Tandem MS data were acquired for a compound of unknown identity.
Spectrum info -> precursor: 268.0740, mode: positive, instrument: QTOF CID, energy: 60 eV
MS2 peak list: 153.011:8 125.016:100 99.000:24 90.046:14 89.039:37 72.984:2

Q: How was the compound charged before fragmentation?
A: [M+H]+
Q: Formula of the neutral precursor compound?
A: C13H14ClNO3
Q: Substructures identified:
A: carboxylic acid, amide, benzene ring, pyrrolidine, aryl chloride
Q: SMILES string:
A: Cc1cc(Cl)ccc1C(=O)N1CCC(C(=O)O)C1
